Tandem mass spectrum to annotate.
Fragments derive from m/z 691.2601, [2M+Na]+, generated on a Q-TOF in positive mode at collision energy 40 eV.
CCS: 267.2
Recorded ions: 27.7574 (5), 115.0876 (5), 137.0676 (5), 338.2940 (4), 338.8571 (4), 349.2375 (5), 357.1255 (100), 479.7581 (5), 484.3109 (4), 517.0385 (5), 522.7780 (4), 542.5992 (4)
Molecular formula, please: C17H22N2O3S
Give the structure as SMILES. COc1cc(C)c(C(C)C)cc1S(=O)(=O)NCc1ccccn1
Proposed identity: 2-methoxy-4-methyl-5-(propan-2-yl)-N-[(pyridin-2-yl)methyl]benzene-1-sulfonamide
